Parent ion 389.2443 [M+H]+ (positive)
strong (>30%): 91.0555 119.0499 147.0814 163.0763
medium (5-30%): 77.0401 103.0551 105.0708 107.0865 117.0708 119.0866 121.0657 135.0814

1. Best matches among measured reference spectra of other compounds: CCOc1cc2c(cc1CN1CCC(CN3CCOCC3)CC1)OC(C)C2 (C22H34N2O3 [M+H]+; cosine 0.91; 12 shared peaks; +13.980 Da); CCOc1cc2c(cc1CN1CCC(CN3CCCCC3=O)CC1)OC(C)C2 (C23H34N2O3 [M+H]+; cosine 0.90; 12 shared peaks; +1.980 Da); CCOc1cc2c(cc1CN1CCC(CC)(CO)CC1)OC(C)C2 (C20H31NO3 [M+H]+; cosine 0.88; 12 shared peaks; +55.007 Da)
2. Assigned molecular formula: C22H32N2O4
3. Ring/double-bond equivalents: 8
4. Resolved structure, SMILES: CCOc1cc2c(cc1CN1CCC(C(=O)N3CCOCC3)CC1)OC(C)C2
5. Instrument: Bruker timsTOF Pro 2
6. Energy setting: 60 eV
7. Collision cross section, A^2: 197.9
